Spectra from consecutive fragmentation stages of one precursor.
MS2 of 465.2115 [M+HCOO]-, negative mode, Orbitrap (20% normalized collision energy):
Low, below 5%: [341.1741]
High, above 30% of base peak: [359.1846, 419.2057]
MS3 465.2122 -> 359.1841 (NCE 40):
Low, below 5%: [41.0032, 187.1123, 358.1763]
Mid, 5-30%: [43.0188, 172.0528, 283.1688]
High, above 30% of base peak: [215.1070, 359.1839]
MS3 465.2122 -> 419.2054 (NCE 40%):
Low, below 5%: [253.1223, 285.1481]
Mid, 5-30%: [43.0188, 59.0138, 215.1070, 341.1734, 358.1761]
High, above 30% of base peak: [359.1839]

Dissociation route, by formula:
C24H33O9- -(C3H6O4)-> C21H27O5-
C24H33O9- -(CH2O2)-> C23H31O7-
{"formula": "C23H32O7", "smiles": "COC(=O)C1(C)CCC(O)C2(C)c3cc(O)c(C(C)C)cc3C(O)C(OC(C)=O)C12"}
